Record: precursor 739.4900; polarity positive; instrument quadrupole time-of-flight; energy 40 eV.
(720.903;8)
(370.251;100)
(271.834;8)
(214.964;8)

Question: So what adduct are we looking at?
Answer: [2M+H]+
Question: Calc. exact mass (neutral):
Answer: 369.2416
Question: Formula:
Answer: C22H31N3O2
